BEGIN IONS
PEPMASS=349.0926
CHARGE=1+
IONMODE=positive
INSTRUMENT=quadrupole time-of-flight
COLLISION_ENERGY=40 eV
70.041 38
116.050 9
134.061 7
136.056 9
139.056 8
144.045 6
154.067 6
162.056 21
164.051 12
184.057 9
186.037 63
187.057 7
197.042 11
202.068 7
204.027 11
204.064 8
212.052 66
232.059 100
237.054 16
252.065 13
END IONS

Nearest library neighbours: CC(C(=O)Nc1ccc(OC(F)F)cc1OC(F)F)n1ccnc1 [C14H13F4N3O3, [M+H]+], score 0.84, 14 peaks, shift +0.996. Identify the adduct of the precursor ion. [M+H]+. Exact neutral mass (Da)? 348.0846. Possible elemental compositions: C13H12F4N4O3 (+2.2 ppm), C14H21Cl2F3O2 (-5.0 ppm), C14H8N10O2 (+6.2 ppm), C11H25O6PS2 (+6.6 ppm), C8H15F3N6O4S (+7.4 ppm); 108 CHNOPSFCl formulas within 10 ppm. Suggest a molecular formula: C13H12F4N4O3. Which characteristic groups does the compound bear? amide; benzene ring. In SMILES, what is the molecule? CC(C(=O)Nc1ccc(OC(F)F)cc1OC(F)F)n1cncn1.
